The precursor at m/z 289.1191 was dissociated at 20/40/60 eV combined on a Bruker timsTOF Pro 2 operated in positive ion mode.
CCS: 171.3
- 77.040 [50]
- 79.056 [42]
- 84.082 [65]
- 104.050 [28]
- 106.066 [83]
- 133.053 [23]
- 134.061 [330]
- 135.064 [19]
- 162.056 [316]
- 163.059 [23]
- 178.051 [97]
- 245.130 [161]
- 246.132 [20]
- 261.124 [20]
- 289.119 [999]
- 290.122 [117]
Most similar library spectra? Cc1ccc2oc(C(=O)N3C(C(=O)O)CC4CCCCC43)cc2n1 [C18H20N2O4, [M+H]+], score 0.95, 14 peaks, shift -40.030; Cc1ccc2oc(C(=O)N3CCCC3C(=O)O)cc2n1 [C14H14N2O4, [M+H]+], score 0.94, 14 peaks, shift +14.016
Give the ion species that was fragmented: [M+H]+
Composition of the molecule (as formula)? C15H16N2O4
Fragment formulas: 245.130 C14H17N2O2+, 162.056 C9H8NO2+, 134.061 C8H8NO+
Identify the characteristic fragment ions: 84.082 = tetrahydropyridinium (piperidine type)
Identify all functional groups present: carboxylic acid; amide; pyridine; piperidine; furan
SMILES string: Cc1ccc2oc(C(=O)N3CCCCC3C(=O)O)cc2n1
